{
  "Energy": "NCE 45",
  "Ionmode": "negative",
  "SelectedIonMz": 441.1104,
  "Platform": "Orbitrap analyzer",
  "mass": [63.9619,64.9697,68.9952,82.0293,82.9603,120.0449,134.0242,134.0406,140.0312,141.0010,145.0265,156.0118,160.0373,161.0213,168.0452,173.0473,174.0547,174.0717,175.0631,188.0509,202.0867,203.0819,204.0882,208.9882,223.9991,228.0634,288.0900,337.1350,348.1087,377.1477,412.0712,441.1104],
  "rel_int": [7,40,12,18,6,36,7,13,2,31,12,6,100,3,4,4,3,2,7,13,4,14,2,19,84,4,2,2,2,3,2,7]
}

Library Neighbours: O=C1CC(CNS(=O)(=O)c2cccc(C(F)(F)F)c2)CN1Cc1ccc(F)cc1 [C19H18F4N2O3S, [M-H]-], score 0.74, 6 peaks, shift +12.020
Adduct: [M-H]-
Neutral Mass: 442.1174
Formula: C20H21F3N2O4S
Smiles: C1C(CNS(=O)(=O)c2ccccc2C(F)(F)F)CC(=O)N1c1ccc(OCC)cc1
